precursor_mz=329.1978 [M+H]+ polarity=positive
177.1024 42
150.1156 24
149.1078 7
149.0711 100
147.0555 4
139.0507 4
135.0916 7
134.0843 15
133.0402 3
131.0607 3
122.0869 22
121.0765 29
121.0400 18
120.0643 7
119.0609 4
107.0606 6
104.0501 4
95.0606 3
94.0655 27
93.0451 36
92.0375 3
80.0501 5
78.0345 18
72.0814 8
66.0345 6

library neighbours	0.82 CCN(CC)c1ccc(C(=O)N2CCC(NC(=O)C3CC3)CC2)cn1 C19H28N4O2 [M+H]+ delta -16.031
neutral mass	328.1899
candidate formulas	C12H30Cl2N6 (-1.1 ppm), C15H25FN4O3 (-1.7 ppm), C18H24N4O2 (+1.8 ppm), C17H29ClN2O2 (-3.8 ppm), C13H25ClN8 (+4.4 ppm); 29 CHNOPSFCl formulas within 10 ppm
formula	C18H24N4O2
smiles	c1(C(=O)N2CCCC2c2cc(C)no2)ccc(N(CC)CC)nc1
instrument	Bruker timsTOF Pro 2
collision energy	60 eV
ccs	179.4
